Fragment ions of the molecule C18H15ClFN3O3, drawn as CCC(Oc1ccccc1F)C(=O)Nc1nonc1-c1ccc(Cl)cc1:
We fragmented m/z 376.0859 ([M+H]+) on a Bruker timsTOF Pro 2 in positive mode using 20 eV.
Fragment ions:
strong (>30%): 153.0717 236.0591 264.0541
medium (5-30%): 69.0335 154.0062 196.0276 219.0328 222.0076 229.0854 234.0559 376.0865
weak (<5%): 111.0553 125.0401 206.0615 222.0406 235.0633
